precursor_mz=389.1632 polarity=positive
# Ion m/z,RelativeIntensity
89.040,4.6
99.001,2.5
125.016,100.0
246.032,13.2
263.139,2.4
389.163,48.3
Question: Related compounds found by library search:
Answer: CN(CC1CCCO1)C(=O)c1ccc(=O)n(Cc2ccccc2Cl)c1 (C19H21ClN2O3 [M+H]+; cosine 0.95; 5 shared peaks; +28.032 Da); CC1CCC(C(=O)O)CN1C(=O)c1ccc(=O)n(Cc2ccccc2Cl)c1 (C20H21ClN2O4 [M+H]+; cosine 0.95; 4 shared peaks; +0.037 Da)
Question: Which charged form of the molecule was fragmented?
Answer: [M+H]+
Question: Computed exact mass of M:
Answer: 388.1554
Question: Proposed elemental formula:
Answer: C21H25ClN2O3
Question: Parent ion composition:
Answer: C21H26ClN2O3+
Question: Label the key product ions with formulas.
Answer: 246.032 C13H9ClNO2+; 125.016 C7H6Cl+; 89.040 C7H5+
Question: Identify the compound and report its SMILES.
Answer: CCN(CC1CCOCC1)C(=O)c1ccc(=O)n(Cc2ccccc2Cl)c1
Question: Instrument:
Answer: Bruker timsTOF Pro 2
Question: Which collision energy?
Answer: 20/40/60 eV combined
Question: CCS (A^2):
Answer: 190.7
